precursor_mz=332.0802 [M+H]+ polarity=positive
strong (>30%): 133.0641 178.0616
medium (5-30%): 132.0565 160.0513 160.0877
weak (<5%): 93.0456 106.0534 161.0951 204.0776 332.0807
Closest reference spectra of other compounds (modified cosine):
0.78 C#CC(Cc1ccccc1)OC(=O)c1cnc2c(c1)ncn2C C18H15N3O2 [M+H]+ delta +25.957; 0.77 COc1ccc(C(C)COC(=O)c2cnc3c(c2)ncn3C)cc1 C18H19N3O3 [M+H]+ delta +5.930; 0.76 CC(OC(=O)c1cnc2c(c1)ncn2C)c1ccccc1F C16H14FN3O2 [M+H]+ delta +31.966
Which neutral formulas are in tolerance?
C12H15FN3O5P (-1.2 ppm), C16H14ClN3O3 (+1.7 ppm), C11H19F2NO4S2 (+1.7 ppm), C9H16F2N3O6P (-4.7 ppm); 76 CHNOPSFCl formulas within 10 ppm
Determine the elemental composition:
C16H14ClN3O3
Key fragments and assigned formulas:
178.0616 C8H8N3O2+, 160.0877 C9H10N3+, 160.0513 C8H6N3O+, 132.0565 C7H6N3+
Which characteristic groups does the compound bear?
ester, benzene ring, pyridine, imidazole, aryl chloride
Can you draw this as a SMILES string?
Cn1cnc2cc(C(=O)OCCOc3ccc(Cl)cc3)cnc21
Instrument:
Bruker timsTOF Pro 2
Which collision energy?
40 eV
CCS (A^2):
168.9
